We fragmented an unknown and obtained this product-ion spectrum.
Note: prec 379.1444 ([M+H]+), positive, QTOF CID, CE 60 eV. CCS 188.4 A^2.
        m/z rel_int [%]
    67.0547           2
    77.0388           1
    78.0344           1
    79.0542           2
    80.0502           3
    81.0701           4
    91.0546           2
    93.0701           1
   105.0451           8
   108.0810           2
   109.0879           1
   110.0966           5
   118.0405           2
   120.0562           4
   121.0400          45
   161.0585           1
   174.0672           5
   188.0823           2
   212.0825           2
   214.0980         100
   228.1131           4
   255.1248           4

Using [M+H]+, the arithmetic 379.1444 - 1.0073 gives 378.1371 Da for M.
Of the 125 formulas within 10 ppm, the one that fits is C17H22N4O4S (+2.5 ppm, RDBE 9).
Annotated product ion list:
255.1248 C14H15N4O+, loss of C3H8O3S
228.1131 C13H14N3O+, loss of C4H9NO3S
214.0980 C12H12N3O+, loss of C5H11NO3S
174.0672 C9H8N3O+, loss of C8H15NO3S
120.0562 C6H6N3+, loss of C11H17NO4S
110.0966 C7H12N+, loss of C10H11N3O4S
105.0451 C6H5N2+, loss of C11H18N2O4S
81.0701 C6H9+, loss of C11H14N4O4S
80.0502 C5H6N+, loss of C12H17N3O4S
Candidate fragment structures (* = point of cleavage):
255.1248 *N1CC2CCCC2(c2nc(-c3cccnc3)no2)C1
214.0980 *C1CCCC1(*)c1nc(-c2cccnc2)no1
174.0672 *c1noc(C23CCCC2CN(*)C3)n1
110.0966 *N1CC2CCCC2(*)C1
Result: 3-{5-[(3aS,6aS)-2-(2-methoxyethanesulfonyl)-octahydrocyclopenta[c]pyrrol-3a-yl]-1,2,4-oxadiazol-3-yl}pyridine | C17H22N4O4S | COCCS(=O)(=O)N1CC2CCCC2(c2nc(-c3cccnc3)no2)C1
